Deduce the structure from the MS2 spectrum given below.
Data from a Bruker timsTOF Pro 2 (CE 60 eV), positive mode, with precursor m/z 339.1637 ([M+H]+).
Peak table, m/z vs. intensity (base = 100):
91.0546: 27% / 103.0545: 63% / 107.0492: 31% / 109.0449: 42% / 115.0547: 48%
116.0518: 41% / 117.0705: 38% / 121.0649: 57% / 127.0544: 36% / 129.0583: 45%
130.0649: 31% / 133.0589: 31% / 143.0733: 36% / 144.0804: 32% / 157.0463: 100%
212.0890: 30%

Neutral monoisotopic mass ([M+H]+): 339.1637 - 1.0073 = 338.1564 Da
Only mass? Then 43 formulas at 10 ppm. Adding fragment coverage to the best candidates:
C17H24FN2O2P +1.4 ppm, 96%
C16H20F2N4O2 +2.9 ppm, 100%
C16H23FN4OS -3.7 ppm, 95%
C19H19FN4O +6.3 ppm, 95%
Preferred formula C16H20F2N4O2 -- +2.9 ppm, RDBE 8, strongest fragment support.
Fragment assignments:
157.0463 C8H7F2O+, loss of C8H14N4O
121.0649 C8H9O+, loss of C8H12F2N4O
115.0547 C9H7+, loss of C7H14F2N4O2
109.0449 C7H6F+, loss of C9H15FN4O2
103.0545 C8H7+, loss of C8H14F2N4O2
Explained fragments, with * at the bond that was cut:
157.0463 *C(*)c1cccc(OC(F)F)c1
All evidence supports C16H20F2N4O2 with the connectivity Cc1nnc(CN2CCOC(c3cccc(OC(F)F)c3)C2)n1C.
